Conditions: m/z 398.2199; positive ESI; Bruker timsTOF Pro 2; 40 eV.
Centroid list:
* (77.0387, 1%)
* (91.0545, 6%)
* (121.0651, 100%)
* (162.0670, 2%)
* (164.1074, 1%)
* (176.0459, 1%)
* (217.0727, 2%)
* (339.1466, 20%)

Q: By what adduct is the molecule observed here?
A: [M+H]+
Q: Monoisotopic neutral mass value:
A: 397.2114
Q: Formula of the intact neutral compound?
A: C21H27N5O3
Q: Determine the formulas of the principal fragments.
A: 339.1466 C18H19N4O3+, 121.0651 C8H9O+, 91.0545 C7H7+
Q: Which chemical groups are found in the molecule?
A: amide; methoxy; tertiary amine; benzene ring; pyridine; pyrazole
Q: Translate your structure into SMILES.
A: COc1cccc(CN(CCN(C)C)C(=O)c2cnc3c(cnn3C)c2OC)c1
